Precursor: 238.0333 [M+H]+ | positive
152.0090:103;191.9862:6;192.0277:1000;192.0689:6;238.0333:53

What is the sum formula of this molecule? C11H8FNO2S
What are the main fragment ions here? 192.0277 C10H7FNS+
Losses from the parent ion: CH2O2 (formic acid (or H2O + CO)) to 192.0277
Structure, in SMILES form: O=C(O)Cc1nc(-c2ccccc2F)cs1
Structure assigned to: 2-[4-(2-fluorophenyl)-1,3-thiazol-2-yl]acetic Acid
Which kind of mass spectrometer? Orbitrap ID-X
Which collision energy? 30% (normalized)
